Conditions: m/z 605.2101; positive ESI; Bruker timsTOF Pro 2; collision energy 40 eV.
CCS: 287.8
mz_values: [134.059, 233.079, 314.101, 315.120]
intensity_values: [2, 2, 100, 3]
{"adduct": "[2M+Na]+", "formula": "C15H17NO5", "groups": "carboxylic acid, amide, benzene ring", "smiles": "c12cc(C(=O)NC3CCCC3C(=O)O)ccc1OCCO2", "name": "rac-(1R,2S)-2-(2,3-dihydro-1,4-benzodioxine-6-amido)cyclopentane-1-carboxylic acid"}
